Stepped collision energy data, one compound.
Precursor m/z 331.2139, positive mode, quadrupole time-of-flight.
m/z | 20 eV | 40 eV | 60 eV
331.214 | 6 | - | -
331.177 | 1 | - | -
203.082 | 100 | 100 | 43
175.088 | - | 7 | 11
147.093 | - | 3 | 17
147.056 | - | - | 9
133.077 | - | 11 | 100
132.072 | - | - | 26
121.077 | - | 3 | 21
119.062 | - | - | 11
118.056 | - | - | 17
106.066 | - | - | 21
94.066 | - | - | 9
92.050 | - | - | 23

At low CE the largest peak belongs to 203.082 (C11H11N2O2+); by high CE, 133.077 (C8H9N2+) is largest.
PRECURSOR_TYPE: [M+H]+. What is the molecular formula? C18H26N4O2. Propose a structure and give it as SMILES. CCCN1CCN(C(=O)c2ccc3c(c2)NC(=O)CCN3C)CC1.
